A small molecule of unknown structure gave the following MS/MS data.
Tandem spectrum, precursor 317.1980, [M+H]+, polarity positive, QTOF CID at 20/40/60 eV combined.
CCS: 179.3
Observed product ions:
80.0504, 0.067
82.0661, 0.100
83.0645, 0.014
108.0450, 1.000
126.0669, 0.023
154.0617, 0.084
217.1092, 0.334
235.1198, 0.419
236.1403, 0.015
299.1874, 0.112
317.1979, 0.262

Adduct [M+H]+ -> M = 317.1980 - 1.0073 = 316.1907 Da
Entry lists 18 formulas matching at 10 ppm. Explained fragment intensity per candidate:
C17H24N4O2 +2.5 ppm, 99%
C15H29N2O3P -2.7 ppm, 99%
C10H21FN10O +7.4 ppm, 99%
Fragment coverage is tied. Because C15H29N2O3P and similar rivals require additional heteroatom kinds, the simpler C17H24N4O2 is chosen (+2.5 ppm; RDBE 8).
Observed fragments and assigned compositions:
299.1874 C17H23N4O+, loss of water (H2O)
235.1198 C11H15N4O2+, loss of C6H10
217.1092 C11H13N4O+, loss of C6H12O
154.0617 C6H8N3O2+, loss of C11H17N
108.0450 C6H6NO+, loss of C11H19N3O
82.0661 C5H8N+, loss of C12H17N3O2
80.0504 C5H6N+, loss of C12H19N3O2
Substructures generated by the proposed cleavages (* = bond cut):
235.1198 *n1c(=O)c(NC(=O)c2cccn2C)c(C)n1C
154.0617 *C(=O)Nc1c(C)n(C)n(*)c1=O
108.0450 *C(=O)c1cccn1C
82.0661 *c1cccn1C
Formula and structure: C17H24N4O2; Cc1c(NC(=O)c2cccn2C)c(=O)n(C2CCCCC2)n1C
